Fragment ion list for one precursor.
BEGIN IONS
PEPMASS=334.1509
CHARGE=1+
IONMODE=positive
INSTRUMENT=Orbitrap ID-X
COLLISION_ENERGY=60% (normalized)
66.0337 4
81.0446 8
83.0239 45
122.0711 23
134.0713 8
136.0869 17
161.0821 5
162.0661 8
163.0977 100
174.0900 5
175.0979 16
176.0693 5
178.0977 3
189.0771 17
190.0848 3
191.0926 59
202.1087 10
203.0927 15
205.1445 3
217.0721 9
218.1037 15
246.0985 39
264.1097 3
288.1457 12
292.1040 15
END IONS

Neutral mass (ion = [M+H]+): 334.1509 - 1.0073 = 333.1436 Da.
5 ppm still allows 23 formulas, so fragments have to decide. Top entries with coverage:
C15H19N5O4 -0.2 ppm, 100%
C13H21F2N5OS +0.4 ppm, 85%
C10H20ClN9O2 +2.3 ppm, 64%
Peak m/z 288.1457 is consistent with C14H18N5O2+, a subformula of C15H19N5O4 but not of C13H21F2N5OS.
The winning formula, C15H19N5O4, shows a -0.2 ppm deviation and RDBE 9.
Identify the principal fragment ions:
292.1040 C12H14N5O4+, loss of propene (C3H6)
288.1457 C14H18N5O2+, loss of formic acid (or H2O + CO) (CH2O2)
246.0985 C11H12N5O2+, loss of C4H8O2
218.1037 C10H12N5O+, loss of C5H8O3
217.0721 C10H9N4O2+, loss of C5H11NO2
202.1087 C10H12N5+, loss of C5H8O4
Give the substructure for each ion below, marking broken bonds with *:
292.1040 *n1c(C)c(C)n2c3c(=O)n(CC(=O)O)c(=O)n(C)c3nc12
288.1457 *Cn1c(=O)c2c(nc3n(C(C)C)c(C)c(C)n23)n(C)c1=O
246.0985 *Cn1c(=O)c2c(nc3n(*)c(C)c(C)n23)n(C)c1=O
Formula C15H19N5O4 - structure Cc1c(C)n2c3c(=O)n(CC(=O)O)c(=O)n(C)c3nc2n1C(C)C.
